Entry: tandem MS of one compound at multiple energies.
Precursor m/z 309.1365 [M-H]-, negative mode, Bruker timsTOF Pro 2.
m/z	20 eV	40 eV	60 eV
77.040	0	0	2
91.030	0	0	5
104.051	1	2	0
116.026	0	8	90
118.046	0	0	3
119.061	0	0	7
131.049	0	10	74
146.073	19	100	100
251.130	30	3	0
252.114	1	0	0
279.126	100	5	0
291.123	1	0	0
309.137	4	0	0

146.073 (C8H8N3-) becomes the base peak at high energy, while 279.126 (C16H15N4O-) holds that role at low energy.
What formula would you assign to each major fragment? 279.126 C16H15N4O-; 251.130 C15H15N4-; 146.073 C8H8N3-; 131.049 C9H7O-. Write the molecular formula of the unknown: C17H18N4O2. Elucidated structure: Cc1cc(C(=O)NC(CO)c2ccccc2)c2cnn(C)c2n1.
